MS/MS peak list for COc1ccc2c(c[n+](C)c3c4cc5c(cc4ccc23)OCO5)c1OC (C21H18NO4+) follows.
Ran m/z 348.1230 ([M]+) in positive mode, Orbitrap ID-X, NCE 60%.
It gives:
290.0817 = 100 [C18H12NO3+], 304.0973 = 77 [C19H14NO3+], 332.0920 = 66 [C20H14NO4+], 318.0763 = 29 [C19H12NO4+], 330.0765 = 14, 316.0975 = 12 [C20H14NO3+], 246.0916 = 9, 287.0946 = 8 [C19H13NO2+], 275.0945 = 7 [C18H13NO2+], 232.0760 = 7, 303.0897 = 6 [C19H13NO3+], 316.0601 = 5, 274.0867 = 5 [C18H12NO2+], 260.0708 = 5, 289.0739 = 5 [C18H11NO3+], 315.0890 = 4 [C20H13NO3+], 286.0868 = 4 [C19H12NO2+], 276.1024 = 4 [C18H14NO2+], 288.1026 = 4 [C19H14NO2+], 302.0815 = 3 [C19H12NO3+]
